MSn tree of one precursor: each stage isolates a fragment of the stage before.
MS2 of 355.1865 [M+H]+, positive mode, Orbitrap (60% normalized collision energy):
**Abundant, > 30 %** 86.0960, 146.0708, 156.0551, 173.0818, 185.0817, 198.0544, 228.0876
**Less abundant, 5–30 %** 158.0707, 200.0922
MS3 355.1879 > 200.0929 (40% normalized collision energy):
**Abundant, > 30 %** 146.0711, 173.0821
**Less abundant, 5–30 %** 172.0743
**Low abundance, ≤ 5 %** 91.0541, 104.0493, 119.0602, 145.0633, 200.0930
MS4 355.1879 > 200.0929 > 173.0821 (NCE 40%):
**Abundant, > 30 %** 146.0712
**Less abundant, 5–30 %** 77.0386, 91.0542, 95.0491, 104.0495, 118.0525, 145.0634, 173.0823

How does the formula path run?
C18H23N6O2+ -(C8H13NO2)-> C10H10N5+ -(CHN)-> C9H9N4+
{"formula": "C18H22N6O2", "smiles": "CC(=O)NC(CC(C)C)c1nc(Cc2nncn2-c2ccccc2)no1"}
